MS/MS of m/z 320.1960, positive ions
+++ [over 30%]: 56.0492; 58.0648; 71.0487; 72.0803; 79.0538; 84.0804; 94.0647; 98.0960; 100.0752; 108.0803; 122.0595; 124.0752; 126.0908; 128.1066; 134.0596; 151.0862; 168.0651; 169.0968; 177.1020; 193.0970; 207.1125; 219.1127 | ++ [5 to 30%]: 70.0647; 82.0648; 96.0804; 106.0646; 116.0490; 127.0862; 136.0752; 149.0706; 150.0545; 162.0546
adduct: [M+H]+
candidate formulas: C11H26N7O2P (+0.5 ppm), C17H25N3O3 (-2.7 ppm), C17H28ClF2N (+2.8 ppm), C10H25N9OS (-4.9 ppm), C15H24F3N3O (+4.9 ppm); 9 CHNOPSFCl formulas within 5 ppm
formula: C17H25N3O3
groups: amide; tertiary amine
name: 3-[4-(oxolan-3-yl)-1,4-diazepane-1-carbonyl]-4,5,6,7-tetrahydro-1,2-benzoxazole
smiles: O=C(c1noc2c1CCCC2)N1CCCN(C2CCOC2)CC1
instrument: Orbitrap ID-X
collision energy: 60% (normalized)
